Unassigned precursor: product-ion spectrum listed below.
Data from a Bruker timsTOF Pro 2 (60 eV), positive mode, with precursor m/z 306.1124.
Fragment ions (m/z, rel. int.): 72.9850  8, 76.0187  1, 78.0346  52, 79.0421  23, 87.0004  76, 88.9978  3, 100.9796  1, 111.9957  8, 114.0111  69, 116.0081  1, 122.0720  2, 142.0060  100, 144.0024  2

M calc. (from [M+H]+): 306.1124 - 1.0073 = 305.1051 Da
Elemental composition C14H16ClN5O (+2.6 ppm, RDBE 9), picked from 47 formulas within 10 ppm.
Assigned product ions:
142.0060 C6H5ClNO+, loss of C8H12N4
114.0111 C5H5ClN+, loss of C9H12N4O
111.9957 C5H3ClN+, loss of C9H14N4O
79.0421 C5H5N+, loss of C9H12ClN4O
78.0346 C5H4N+, loss of C9H13ClN4O
Result: 2-[4-(4-chloro-1-methyl-1H-pyrrole-2-carbonyl)piperazin-1-yl]pyrimidine | C14H16ClN5O | C1CN(c2ncccn2)CCN1C(=O)c1cc(Cl)cn1C
